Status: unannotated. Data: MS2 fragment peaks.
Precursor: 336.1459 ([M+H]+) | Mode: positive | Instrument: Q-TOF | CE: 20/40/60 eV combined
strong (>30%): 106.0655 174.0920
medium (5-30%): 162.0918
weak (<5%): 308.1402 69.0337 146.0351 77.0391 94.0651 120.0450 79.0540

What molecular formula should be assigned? C18H17N5O2. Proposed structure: O=C(NCc1ccc(NC(=O)C2CC2)cc1)c1ccc2[nH]nnc2c1.
